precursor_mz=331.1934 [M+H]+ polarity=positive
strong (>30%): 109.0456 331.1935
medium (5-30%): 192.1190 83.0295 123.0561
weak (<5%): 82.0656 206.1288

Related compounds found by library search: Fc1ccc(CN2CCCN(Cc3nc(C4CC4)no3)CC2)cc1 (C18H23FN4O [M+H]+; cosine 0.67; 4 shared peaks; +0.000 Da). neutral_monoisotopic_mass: 330.1856. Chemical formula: C18H23FN4O. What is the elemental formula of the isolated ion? C18H24FN4O+. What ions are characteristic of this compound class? 109.0456 = fluorobenzyl. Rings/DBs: 9. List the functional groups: amide, tertiary amine, benzene ring, piperidine, pyrazole, aryl fluoride. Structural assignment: c1cc(F)ccc1CN1CCC(NC(=O)c2cc(CC)n[nH]2)CC1. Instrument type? Bruker timsTOF Pro 2. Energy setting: stepped 20/40/60 eV. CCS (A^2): 181.5.
